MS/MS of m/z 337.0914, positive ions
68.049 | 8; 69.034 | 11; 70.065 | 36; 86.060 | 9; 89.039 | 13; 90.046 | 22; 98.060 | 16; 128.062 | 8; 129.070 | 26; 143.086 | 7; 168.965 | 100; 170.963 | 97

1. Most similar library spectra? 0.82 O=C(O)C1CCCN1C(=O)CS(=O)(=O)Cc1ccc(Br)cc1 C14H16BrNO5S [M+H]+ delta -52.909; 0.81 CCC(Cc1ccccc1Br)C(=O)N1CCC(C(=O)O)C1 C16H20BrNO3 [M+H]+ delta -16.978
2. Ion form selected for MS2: [M+H]+
3. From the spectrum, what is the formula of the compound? C16H21BrN2O
4. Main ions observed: 168.965 C7H6Br+; 129.070 C10H9+; 70.065 C4H8N+
5. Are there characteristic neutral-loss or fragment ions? 70.065 = pyrrolinium (proline/pyrrolidine immonium)
6. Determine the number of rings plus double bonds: 7
7. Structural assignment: O=C(NCC1(c2cccc(Br)c2)CCC1)C1CCNC1
8. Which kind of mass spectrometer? Bruker timsTOF Pro 2
9. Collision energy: 60 eV
10. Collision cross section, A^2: 171.7
